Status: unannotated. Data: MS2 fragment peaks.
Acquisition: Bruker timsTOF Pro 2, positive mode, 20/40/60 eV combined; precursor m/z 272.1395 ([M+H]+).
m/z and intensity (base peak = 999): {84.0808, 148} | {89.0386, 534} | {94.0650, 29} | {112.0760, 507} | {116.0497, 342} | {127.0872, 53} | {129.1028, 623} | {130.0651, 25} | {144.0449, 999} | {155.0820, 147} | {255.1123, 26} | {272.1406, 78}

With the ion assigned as [M+H]+, the free molecule has mass 272.1395 - 1.0073 = 271.1322.
Searched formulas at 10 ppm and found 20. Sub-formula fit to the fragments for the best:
C15H17N3O2 +0.5 ppm, 100%
C12H18FN3O3 -3.7 ppm, 59%
C8H14FN9O +6.2 ppm, 96%
Going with C15H17N3O2 here - most fragments fit it, +0.5 ppm off, RDBE 9.
Working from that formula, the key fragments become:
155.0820 C7H11N2O2+, loss of C8H7N
144.0449 C9H6NO+, loss of C6H12N2O
129.1028 C6H13N2O+, loss of C9H5NO
127.0872 C6H11N2O+, loss of C9H7NO
116.0497 C8H6N+, loss of C7H12N2O2
112.0760 C6H10NO+, loss of C9H8N2O
84.0808 C5H10N+, loss of C10H8N2O2; tetrahydropyridinium (piperidine type)
We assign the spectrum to 1-(1H-indole-2-carbonyl)piperidine-4-carboxamide, formula C15H17N3O2, SMILES NC(=O)C1CCN(C(=O)c2cc3ccccc3[nH]2)CC1.
